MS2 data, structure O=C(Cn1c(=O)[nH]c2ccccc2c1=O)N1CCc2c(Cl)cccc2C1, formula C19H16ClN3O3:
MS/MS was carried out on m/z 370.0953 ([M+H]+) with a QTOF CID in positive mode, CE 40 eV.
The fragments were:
ProductMz  RA (%)  Annotation
146.0243  100  C8H4NO2+
168.0585  26  C9H11ClN+
175.0508  81  C9H7N2O2+
CCS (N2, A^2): 183.7
